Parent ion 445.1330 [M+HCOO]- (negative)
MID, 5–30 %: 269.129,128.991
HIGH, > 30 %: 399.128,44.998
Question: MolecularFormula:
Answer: C22H22ClFN2O2
Question: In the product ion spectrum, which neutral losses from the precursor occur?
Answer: CH2O2 (formic acid from the adduct) to 399.128
Question: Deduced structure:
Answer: O=C(NCc1ccc2c(c1)CCCN2C(=O)C1CCC1)c1cc(F)ccc1Cl
Question: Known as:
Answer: 2-CHLORO-N-[(1-CYCLOBUTANECARBONYL-1,2,3,4-TETRAHYDROQUINOLIN-6-YL)METHYL]-5-FLUOROBENZAMIDE
Question: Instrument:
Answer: Orbitrap ID-X
Question: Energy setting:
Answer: NCE 20%
